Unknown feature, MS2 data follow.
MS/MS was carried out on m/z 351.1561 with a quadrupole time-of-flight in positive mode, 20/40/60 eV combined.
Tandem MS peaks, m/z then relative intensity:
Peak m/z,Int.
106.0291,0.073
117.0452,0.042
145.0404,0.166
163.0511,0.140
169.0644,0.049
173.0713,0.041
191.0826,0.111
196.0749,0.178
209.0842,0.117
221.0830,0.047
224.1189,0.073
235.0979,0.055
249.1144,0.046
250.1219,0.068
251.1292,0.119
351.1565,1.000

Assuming [M+H]+, subtracting the adduct gives 351.1561 - 1.0073 = 350.1488 Da for the neutral.
Against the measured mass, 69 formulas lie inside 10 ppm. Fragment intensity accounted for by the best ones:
C18H18N6O2 -0.9 ppm, 100%
C10H22N8O4S +1.0 ppm, 81%
C13H19ClN10 +1.6 ppm, 79%
C15H19FN6O3 -4.1 ppm, 75%
Formula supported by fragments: C18H18N6O2, -0.9 ppm, RDBE 13.
Consistent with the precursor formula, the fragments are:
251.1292 C15H15N4+, loss of C3H4N2O2
235.0979 C14H11N4+, loss of C4H8N2O2
209.0842 C12H9N4+, loss of C6H10N2O2
145.0404 C8H5N2O+, loss of C10H14N4O
106.0291 C6H4NO+, loss of C12H15N5O
Annotated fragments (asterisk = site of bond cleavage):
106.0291 *C(=O)c1ccncc1
The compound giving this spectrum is 3-(3-methyl-1,2,4-oxadiazol-5-yl)-N-[1-(pyridine-4-carbonyl)pyrrolidin-3-yl]pyridin-2-amine, C18H18N6O2, SMILES Cc1noc(-c2cccnc2NC2CCN(C(=O)c3ccncc3)C2)n1.
